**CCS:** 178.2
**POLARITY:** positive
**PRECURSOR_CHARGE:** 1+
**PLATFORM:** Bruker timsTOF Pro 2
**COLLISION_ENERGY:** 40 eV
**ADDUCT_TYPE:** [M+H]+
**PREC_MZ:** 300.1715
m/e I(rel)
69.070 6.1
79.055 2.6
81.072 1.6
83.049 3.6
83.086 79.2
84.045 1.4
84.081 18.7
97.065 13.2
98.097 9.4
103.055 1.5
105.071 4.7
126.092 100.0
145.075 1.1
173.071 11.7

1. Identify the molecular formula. C17H21N3O2
2. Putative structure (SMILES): c1cc(CC)ccc1-c1noc(C(=O)N2CCC(C)CC2)n1
